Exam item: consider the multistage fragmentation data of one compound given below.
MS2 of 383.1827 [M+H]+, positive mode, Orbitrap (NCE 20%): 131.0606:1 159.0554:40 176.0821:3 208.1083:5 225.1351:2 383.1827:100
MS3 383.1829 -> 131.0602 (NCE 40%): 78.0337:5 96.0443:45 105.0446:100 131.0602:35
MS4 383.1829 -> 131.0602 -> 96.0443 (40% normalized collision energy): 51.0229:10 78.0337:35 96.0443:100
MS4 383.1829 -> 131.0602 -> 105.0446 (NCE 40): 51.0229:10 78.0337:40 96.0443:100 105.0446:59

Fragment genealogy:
C19H23N6O3+ -(C11H16N4O3)-> C8H7N2+ -(C2H2)-> C6H5N2+
formula	C19H22N6O3
smiles	Cn1c(N2CCC(NC(=O)Cc3cn4ccccc4n3)C2)cc(=O)n(C)c1=O
